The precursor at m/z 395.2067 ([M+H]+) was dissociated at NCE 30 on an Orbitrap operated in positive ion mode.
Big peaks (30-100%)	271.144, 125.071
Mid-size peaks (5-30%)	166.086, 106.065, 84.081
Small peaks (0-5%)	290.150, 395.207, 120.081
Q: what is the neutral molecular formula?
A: C22H26N4O3
Q: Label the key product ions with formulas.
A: 271.144 C16H19N2O2+, 166.086 C9H12NO2+, 125.071 C6H9N2O+, 106.065 C7H8N+, 84.081 C5H10N+
Q: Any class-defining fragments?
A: 84.081 = tetrahydropyridinium (piperidine type)
Q: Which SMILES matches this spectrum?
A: n1cc(CC)cnc1OC1CCN(C(=O)C2CC(=O)N(c3ccccc3)C2)CC1
